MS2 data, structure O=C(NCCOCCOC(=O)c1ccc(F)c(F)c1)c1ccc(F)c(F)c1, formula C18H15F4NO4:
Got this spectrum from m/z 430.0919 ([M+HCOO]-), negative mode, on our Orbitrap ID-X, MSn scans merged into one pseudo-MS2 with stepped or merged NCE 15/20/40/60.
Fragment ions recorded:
# mz|Relative|annotation
113.0203|1000|C6H3F2-
93.0142|486|C6H2F-
157.0095|394|
73.0080|245|C6H-
44.9976|44|CHO2-
72.0002|21|C6-
